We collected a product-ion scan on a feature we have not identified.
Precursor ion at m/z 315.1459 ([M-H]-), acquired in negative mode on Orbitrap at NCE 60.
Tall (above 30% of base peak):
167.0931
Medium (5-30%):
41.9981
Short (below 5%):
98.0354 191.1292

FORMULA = C16H20N4O3
SMILES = Cc1ccc(CC(=O)N2CCCC(c3n[nH]c(=O)[nH]3)C2)cc1O
